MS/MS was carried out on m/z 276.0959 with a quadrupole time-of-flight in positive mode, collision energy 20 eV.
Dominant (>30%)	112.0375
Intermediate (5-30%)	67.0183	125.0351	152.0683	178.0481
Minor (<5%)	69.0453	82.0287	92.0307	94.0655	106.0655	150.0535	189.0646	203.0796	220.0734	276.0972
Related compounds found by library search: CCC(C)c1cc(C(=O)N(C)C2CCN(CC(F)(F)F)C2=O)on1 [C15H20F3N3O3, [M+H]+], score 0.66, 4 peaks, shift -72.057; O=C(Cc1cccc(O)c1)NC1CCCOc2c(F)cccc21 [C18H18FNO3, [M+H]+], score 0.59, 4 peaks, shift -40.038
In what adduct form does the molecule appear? [M+H]+
neutral_monoisotopic_mass: 275.0882
Possible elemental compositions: C11H12F3N3O2 (+1.7 ppm), C9H17N5OS2 (+4.3 ppm), C6H13ClF3N7 (+4.8 ppm), C7H19FN3O3PS (+6.3 ppm); 24 CHNOPSFCl formulas within 10 ppm
Which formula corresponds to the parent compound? C11H12F3N3O2
SMILES: C#CCCN(CC(F)(F)F)C(=O)Nc1conc1C
